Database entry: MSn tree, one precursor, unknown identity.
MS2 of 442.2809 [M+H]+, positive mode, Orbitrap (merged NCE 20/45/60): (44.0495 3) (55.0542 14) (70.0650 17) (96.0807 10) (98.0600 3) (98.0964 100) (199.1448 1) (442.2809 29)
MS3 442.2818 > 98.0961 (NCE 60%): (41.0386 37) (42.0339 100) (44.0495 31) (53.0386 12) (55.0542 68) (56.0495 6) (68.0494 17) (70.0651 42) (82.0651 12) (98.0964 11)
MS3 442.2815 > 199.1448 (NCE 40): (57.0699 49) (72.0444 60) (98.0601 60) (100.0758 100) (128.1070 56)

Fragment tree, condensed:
C24H36N5O3+ -(C18H24N4O3)-> C6H12N+
C24H36N5O3+ -(C14H17N3O)-> C10H19N2O2+
{"formula": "C24H35N5O3", "smiles": "CC(C)CN(C(=O)C1CN(Cc2nc3ccccc3c(=O)[nH]2)CCO1)C1CCN(C)CC1"}
